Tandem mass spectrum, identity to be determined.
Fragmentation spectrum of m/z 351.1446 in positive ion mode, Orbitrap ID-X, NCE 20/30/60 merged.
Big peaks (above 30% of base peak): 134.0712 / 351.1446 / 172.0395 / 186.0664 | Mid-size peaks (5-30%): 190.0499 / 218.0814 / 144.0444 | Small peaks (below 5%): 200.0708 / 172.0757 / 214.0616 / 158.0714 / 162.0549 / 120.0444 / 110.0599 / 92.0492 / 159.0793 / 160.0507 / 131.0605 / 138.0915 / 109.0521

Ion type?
[M+H]+
Proposed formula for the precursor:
C19H19N4O3+
What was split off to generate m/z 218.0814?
C7H7N3
Candidate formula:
C19H18N4O3
Which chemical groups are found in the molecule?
amide, aniline nitrogen, benzene ring, imidazole
Structure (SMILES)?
CCOc1ccccc1NC(=O)C1CC(=O)n2c(nc3ccccc32)N1
